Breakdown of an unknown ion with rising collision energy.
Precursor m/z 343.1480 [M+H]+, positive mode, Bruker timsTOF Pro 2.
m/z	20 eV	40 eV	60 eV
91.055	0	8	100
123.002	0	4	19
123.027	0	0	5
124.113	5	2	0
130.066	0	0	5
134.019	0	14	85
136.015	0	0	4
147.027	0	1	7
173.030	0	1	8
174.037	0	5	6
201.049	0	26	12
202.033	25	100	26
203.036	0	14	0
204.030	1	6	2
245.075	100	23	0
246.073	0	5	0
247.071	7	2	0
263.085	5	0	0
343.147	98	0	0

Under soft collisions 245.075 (C13H13N2OS+) leads; under hard collisions 91.055 (C7H7+) leads.
Assigned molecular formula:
C19H22N2O2S
What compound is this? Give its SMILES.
C1COC2CCCCC2N1C(=O)c1csc(Cc2ccccc2)n1
Annotated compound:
4-(2-benzyl-1,3-thiazole-4-carbonyl)-octahydro-2H-1,4-benzoxazine
